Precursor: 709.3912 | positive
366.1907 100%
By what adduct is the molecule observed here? [2M+Na]+
MolecularFormula: C18H25N5O2
Peak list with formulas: 366.1907 C18H25N5NaO2+
MS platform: Bruker timsTOF Pro 2
Which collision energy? 40 eV
CCS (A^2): 263.9
